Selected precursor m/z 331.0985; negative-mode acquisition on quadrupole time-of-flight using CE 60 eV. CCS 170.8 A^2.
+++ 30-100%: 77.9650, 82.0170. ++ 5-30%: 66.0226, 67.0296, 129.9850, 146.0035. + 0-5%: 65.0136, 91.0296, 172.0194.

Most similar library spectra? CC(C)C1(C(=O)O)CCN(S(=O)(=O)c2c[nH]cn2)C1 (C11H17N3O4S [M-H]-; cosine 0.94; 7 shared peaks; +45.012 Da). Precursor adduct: [M-H]-. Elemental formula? C14H16N6O2S. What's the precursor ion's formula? C14H15N6O2S-. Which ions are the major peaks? 146.0035 C3H4N3O2S-; 77.9650 NO2S-; 66.0226 C3H2N2-. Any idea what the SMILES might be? O=S(=O)(c1c[nH]cn1)N1CCCC(c2nnc3ccccn23)C1.
